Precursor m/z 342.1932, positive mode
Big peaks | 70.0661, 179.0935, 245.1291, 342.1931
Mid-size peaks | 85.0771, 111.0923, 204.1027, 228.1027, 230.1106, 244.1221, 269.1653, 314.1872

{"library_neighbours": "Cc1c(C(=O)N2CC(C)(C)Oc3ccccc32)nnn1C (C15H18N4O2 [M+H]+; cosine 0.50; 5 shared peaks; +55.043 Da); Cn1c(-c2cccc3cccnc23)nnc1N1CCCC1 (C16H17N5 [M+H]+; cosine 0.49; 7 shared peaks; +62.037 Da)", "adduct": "[M+H]+", "formula": "C18H23N5O2", "fragments": "179.0935 C8H11N4O+; 70.0661 C4H8N+", "diagnostic_ions": "70.0661 = pyrrolinium (proline/pyrrolidine immonium)", "smiles": "Cc1cc(C)c2c(c1)N(C(=O)c1nnn(C3CCNC3)c1C)CCO2", "name": "6,8-dimethyl-4-[5-methyl-1-(pyrrolidin-3-yl)-1H-1,2,3-triazole-4-carbonyl]-3,4-dihydro-2H-1,4-benzoxazine", "instrument": "Bruker timsTOF Pro 2", "collision_energy": "20 eV", "ccs": "181.9"}
